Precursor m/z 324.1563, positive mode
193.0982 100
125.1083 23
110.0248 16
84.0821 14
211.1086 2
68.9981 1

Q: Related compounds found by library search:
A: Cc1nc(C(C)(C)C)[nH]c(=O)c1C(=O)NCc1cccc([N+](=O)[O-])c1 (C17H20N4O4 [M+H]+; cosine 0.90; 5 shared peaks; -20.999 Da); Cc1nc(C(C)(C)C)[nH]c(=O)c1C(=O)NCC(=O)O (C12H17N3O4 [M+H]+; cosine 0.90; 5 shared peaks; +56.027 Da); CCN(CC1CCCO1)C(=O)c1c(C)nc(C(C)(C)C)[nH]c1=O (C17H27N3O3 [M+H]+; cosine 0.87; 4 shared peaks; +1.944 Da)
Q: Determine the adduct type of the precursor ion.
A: [M+H]+
Q: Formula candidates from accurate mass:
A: C16H25N3S2 (+0.1 ppm), C13H26NO6P (-2.3 ppm), C15H21N3O5 (+2.8 ppm), C18H26ClNS (+4.9 ppm), C12H25N3O5S (-7.6 ppm); 34 CHNOPSFCl formulas within 10 ppm
Q: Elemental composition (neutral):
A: C15H21N3O5
Q: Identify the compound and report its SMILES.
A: Cc1nc(C(C)(C)C)[nH]c(=O)c1C(=O)N1CCOC(C(=O)O)C1
Q: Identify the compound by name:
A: 4-(2-tert-butyl-4-methyl-6-oxo-1,6-dihydropyrimidine-5-carbonyl)morpholine-2-carboxylic acid
Q: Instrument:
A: Bruker timsTOF Pro 2
Q: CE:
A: 40 eV
Q: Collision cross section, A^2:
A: 175.8
